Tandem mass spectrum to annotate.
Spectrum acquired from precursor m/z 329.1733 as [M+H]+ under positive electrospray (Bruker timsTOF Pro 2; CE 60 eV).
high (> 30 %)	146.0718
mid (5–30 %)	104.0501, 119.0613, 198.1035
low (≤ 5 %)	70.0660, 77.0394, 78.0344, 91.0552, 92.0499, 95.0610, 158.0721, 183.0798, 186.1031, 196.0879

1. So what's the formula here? C16H20N6O2
2. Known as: {1-oxo-1-[2-(3-phenyl-1H-1,2,4-triazol-5-yl)pyrrolidin-1-yl]propan-2-yl}urea
3. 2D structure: CC(NC(N)=O)C(=O)N1CCCC1c1nc(-c2ccccc2)n[nH]1
